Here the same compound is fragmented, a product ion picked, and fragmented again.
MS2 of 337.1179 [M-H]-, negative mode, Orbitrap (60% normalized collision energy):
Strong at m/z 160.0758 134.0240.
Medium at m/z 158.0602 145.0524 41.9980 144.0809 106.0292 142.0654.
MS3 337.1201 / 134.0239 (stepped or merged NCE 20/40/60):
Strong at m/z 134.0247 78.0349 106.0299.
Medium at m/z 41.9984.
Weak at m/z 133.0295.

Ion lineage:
C19H17N2O4-, minus C12H13NO2 gives C7H4NO2-
{"formula": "C19H18N2O4", "name": "N-(2H-1,3-BENZODIOXOL-5-YL)-2-(3,3-DIMETHYL-2-OXO-2,3-DIHYDRO-1H-INDOL-1-YL)ACETAMIDE", "smiles": "CC1(C)C(=O)N(CC(=O)Nc2ccc3c(c2)OCO3)c2ccccc21"}
